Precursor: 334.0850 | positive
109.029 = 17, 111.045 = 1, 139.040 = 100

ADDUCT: [M+H]+
FORMULA: C17H16ClNO4
SMILES: C1C(c2cccc(Cl)c2)CN1C(=O)COc1c(C)occc1=O
NAME: 3-{2-[3-(3-chlorophenyl)azetidin-1-yl]-2-oxoethoxy}-2-methyl-4H-pyran-4-one
INSTRUMENT: Bruker timsTOF Pro 2
COLLISION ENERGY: 60 eV
CCS: 180.2
